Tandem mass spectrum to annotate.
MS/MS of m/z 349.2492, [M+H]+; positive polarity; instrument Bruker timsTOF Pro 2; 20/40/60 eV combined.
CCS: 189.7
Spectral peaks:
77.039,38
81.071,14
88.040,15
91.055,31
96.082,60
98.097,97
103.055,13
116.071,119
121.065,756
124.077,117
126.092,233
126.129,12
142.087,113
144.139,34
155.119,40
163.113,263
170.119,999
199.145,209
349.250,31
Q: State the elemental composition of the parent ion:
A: C20H33N2O3+
Q: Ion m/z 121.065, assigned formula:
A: C8H9O+
Q: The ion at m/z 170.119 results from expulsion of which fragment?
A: C11H17NO
Q: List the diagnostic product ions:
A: 77.039 = phenyl
Q: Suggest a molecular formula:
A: C20H32N2O3
Q: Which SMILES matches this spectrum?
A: CCCOc1ccc(CNC(=O)N2CCCC(COCC)C2)c(C)c1
Q: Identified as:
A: 3-(ethoxymethyl)-N-[(2-methyl-4-propoxyphenyl)methyl]piperidine-1-carboxamide
